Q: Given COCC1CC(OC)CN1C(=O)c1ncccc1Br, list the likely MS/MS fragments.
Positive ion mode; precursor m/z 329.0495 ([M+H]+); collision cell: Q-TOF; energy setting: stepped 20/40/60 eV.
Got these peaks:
big peaks (over 30%) at m/z 297.0243 [C12H14BrN2O2+], 155.9453 [C5H3BrN+].
mid-size peaks (5 to 30%) at m/z 329.0502 [C13H18BrN2O3+], 264.9977 [C11H10BrN2O+], 183.9404 [C6H3BrNO+], 173.9560.
small peaks (up to 5%) at m/z 238.9820 [C9H8BrN2O+].
CCS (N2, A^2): 157.8
